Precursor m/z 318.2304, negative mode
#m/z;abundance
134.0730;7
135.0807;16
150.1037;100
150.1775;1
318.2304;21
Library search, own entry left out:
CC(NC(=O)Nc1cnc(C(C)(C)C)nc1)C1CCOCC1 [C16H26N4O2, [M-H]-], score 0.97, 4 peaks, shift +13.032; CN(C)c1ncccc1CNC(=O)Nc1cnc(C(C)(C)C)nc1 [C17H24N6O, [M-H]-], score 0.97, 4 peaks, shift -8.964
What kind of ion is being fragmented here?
[M-H]-
Molecular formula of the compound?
C17H29N5O
Can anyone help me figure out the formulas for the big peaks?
150.1037 C8H12N3-; 134.0730 C7H8N3-
Which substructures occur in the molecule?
tertiary amine, urea, piperidine, pyrimidine
Q: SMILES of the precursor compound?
CC(C)(C)c1ncc(NC(=O)NCCN2CCC(C)CC2)cn1
MS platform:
Bruker timsTOF Pro 2
CE:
20/40/60 eV combined
Collision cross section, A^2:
194.7
